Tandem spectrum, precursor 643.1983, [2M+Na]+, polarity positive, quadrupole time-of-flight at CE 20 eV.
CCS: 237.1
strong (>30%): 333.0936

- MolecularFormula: C14H13F3N4O
